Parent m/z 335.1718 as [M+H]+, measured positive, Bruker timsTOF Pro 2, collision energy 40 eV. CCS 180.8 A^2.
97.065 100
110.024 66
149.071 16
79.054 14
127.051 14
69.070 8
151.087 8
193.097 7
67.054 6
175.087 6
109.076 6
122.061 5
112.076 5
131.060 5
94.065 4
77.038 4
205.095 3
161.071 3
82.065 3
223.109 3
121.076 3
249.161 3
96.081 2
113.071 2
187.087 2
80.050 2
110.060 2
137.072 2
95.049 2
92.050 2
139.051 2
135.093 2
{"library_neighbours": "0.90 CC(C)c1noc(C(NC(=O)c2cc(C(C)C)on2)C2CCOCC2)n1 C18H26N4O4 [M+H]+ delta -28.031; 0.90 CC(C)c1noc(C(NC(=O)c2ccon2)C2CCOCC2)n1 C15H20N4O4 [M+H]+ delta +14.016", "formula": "C16H22N4O4", "fragments": "193.097 C10H13N2O2+, 151.087 C8H11N2O+, 149.071 C8H9N2O+, 127.051 C5H7N2O2+, 110.024 C5H4NO2+, 97.065 C6H9O+, 79.054 C6H7+, 69.070 C5H9+", "groups": "amide", "smiles": "Cc1cc(C(=O)NC(c2nc(C(C)C)no2)C2CCOCC2)no1"}
